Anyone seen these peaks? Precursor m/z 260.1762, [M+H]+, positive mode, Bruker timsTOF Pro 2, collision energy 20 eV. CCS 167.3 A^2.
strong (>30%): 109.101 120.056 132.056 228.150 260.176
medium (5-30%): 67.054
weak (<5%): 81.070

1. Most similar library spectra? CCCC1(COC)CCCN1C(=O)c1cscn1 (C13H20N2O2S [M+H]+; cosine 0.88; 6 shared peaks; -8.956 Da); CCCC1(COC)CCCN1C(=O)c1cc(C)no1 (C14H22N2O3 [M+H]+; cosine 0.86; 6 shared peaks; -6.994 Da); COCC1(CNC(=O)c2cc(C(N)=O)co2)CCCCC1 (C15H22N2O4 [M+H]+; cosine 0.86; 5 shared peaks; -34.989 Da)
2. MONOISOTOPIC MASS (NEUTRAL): 259.1685
3. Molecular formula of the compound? C15H21N3O
4. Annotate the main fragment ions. 228.150 C14H18N3+, 132.056 C7H6N3+, 120.056 C6H6N3+, 109.101 C8H13+, 67.054 C5H7+
5. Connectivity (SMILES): C1CCC(CCOC)(CNc2ccc(C#N)nc2)C1
